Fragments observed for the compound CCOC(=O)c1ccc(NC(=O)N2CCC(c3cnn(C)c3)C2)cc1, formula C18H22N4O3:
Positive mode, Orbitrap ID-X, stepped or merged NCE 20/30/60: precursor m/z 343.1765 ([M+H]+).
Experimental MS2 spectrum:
peakList = [
    (343.1761,77),
    (297.1350,99),
    (178.0975,39),
    (152.1180,73),
    (151.0753,98),
    (150.1025,40),
    (146.0235,100),
    (135.0915,73),
    (123.0915,87),
    (121.0645,51),
    (95.0603,41),
    (91.0540,33)
]
